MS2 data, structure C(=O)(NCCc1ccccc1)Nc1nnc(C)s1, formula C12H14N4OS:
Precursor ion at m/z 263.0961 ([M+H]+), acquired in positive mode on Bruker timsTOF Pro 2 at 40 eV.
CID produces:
116.028 / 100; 75.001 / 42; 99.001 / 15; 105.070 / 5; 74.006 / 4;
142.007 / 3
CCS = 152.7
